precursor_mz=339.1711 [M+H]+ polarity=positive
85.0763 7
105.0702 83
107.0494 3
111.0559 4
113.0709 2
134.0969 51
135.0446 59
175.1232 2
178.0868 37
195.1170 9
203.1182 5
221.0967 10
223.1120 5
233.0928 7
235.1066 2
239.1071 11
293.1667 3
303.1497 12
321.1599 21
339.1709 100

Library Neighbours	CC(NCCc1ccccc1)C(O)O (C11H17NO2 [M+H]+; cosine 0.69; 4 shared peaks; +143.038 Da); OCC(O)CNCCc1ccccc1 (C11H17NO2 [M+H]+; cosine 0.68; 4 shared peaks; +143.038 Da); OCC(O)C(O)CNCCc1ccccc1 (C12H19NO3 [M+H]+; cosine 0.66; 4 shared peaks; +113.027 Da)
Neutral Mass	338.1630
Formula	C20H22N2O3
Fragments	321.1599 C20H21N2O2+, 303.1497 C20H19N2O+, 233.0928 C12H13N2O3+, 178.0868 C10H12NO2+, 135.0446 C8H7O2+, 134.0969 C9H12N+, 105.0702 C8H9+, 85.0763 C4H9N2+
Name	4-[({1-[(4-methylphenyl)methyl]-2-oxopyrrolidin-3-yl}amino)methyl]benzoic acid
Smiles	Cc1ccc(CN2CCC(NCc3ccc(C(=O)O)cc3)C2=O)cc1
Instrument	Bruker timsTOF Pro 2
Collision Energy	20 eV
Ccs	192.7
